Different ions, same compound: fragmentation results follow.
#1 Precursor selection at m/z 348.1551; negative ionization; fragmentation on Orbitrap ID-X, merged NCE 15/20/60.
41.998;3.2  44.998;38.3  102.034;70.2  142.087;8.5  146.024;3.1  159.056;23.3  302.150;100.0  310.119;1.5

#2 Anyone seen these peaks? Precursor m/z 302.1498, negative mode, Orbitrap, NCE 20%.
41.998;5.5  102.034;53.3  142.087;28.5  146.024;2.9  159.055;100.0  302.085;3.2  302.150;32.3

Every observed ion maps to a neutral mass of 303.1569 from 348.1551 as [M+HCOO]-; 303.1571 from 302.1498 as [M-H]-.
1. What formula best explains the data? C16H21N3O3
2. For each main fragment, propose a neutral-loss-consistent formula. from the [M+HCOO]- precursor, 302.150 C16H20N3O3-, 159.056 C9H7N2O-, 142.087 C7H12NO2-, 41.998 CNO-
3. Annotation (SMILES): CCC(C)C(CO)NC(=O)c1nn(C)c(=O)c2ccccc12
